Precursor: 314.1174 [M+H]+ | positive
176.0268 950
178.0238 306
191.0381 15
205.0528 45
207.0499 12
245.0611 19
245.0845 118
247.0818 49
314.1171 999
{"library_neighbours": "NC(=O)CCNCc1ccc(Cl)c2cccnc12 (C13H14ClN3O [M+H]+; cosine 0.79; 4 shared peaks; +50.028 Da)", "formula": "C16H16ClN5", "precursor_ion": "C16H17ClN5+", "smiles": "Clc1ccc(CN2CCC(n3ccnn3)C2)c2ncccc12", "name": "5-chloro-8-{[3-(1H-1,2,3-triazol-1-yl)pyrrolidin-1-yl]methyl}quinoline", "instrument": "Bruker timsTOF Pro 2", "collision_energy": "20 eV", "ccs": "165.2"}
